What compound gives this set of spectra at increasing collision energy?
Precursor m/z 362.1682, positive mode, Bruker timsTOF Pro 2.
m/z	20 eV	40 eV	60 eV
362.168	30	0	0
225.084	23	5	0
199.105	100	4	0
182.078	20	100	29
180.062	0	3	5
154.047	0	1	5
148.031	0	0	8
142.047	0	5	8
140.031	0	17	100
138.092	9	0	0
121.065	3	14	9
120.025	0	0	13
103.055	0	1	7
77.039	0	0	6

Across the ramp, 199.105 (C10H13F2N2+) is the base peak at the low end and 140.031 (C7H4F2N+) at the high end.
1. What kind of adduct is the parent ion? [M+H]+
2. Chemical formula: C19H21F2N3O2
3. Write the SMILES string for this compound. O=C(NCCc1cccc(O)c1)NC1CCN(c2c(F)cccc2F)C1
4. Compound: 3-[1-(2,6-difluorophenyl)pyrrolidin-3-yl]-1-[2-(3-hydroxyphenyl)ethyl]urea
